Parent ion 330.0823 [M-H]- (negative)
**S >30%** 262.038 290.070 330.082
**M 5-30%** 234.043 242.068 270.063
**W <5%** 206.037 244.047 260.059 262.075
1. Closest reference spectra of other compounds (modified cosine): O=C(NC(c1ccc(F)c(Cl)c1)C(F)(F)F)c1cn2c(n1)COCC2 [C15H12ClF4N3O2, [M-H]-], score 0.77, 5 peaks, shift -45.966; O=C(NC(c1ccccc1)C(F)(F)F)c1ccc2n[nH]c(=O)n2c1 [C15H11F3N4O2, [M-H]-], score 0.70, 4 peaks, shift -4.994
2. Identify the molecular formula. C12H12F3N5O3
3. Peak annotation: 290.070 C12H9FN5O3-; 270.063 C12H8N5O3-; 262.038 C10H5FN5O3-; 260.059 C11H7FN5O2-; 244.047 C10H6N5O3-; 242.068 C11H8N5O2-; 234.043 C9H5FN5O2-
4. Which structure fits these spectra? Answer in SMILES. Cn1cnc2c(C(=O)N3CCOCC3C(F)(F)F)n[nH]c2c1=O
5. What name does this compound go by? 6-methyl-3-[(3R)-3-(trifluoromethyl)morpholine-4-carbonyl]-1H,6H,7H-pyrazolo[4,3-d]pyrimidin-7-one
6. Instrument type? Bruker timsTOF Pro 2
7. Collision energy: 20 eV
8. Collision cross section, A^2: 170.8
